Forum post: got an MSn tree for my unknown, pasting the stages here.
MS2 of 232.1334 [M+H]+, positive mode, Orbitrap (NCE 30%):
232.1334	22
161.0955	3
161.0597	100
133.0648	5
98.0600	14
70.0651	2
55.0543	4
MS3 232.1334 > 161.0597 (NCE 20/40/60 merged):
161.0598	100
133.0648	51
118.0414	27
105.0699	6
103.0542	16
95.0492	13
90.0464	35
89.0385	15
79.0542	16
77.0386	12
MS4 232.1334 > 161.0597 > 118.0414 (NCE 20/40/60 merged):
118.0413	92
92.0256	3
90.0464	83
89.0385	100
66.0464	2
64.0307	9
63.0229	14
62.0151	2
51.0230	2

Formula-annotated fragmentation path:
C14H18NO2+ -(C4H9N)-> C10H9O2+ -(C2H3O)-> C8H6O+
1. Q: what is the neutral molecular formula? C14H17NO2
2. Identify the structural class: Phenylpropanoids and polyketides > Cinnamic acids and derivatives
3. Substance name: Piperlotine A
4. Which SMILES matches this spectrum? COc1ccc(C=CC(=O)N2CCCC2)cc1
5. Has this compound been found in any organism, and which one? Piper sarmentosum, Piper lolot
